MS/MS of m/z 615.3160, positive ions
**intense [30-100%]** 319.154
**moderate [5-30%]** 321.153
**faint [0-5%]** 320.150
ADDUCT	[2M+Na]+
NEUTRAL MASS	296.1637
FORMULA	C17H20N4O
INSTRUMENT	Bruker timsTOF Pro 2
COLLISION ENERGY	40 eV
CCS	257.6
